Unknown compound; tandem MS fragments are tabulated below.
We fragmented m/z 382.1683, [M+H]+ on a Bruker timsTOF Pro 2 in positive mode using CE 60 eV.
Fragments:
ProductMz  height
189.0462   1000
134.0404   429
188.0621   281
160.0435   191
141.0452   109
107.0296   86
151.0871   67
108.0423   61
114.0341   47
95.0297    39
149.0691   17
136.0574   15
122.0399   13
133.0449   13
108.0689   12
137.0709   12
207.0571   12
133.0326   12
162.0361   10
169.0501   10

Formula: C20H20FN5O2
Smiles: COc1ccnc(N2CCN(C(=O)c3ccn(-c4cccc(F)c4)n3)CC2)c1
